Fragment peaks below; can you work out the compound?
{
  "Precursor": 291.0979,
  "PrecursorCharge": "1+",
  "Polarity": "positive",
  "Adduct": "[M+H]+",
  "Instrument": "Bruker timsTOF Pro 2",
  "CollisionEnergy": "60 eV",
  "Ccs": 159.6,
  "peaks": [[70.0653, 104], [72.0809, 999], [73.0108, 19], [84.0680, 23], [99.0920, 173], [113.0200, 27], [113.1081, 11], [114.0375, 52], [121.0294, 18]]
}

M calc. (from [M+H]+): 291.0979 - 1.0073 = 290.0906 Da
Accurate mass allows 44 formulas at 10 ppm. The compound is C12H16F2N2O2S (+2.0 ppm, 5 rings plus double bonds).
Identify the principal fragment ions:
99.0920 C5H11N2+, loss of C7H6F2O2S
72.0809 C4H10N+, loss of C8H7F2NO2S
70.0653 C4H8N+, loss of C8H9F2NO2S
The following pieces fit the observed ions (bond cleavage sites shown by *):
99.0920 *CN1CCN(*)CC1
What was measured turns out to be CCN1CCN(S(=O)(=O)c2ccc(F)c(F)c2)CC1, i.e. C12H16F2N2O2S.
